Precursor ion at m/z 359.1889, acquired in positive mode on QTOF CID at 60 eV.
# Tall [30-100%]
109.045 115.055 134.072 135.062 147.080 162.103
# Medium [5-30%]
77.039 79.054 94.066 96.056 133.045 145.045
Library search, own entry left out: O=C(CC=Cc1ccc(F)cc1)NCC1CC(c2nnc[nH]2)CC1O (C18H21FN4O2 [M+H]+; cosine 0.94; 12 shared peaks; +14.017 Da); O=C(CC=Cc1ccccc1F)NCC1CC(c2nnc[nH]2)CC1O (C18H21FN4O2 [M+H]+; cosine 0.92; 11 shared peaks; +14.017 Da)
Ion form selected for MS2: [M+H]+
Predicted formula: C19H23FN4O2
Write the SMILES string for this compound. Cc1nnc(C2CC(O)C(CNC(=O)CC=Cc3ccc(F)cc3)C2)[nH]1
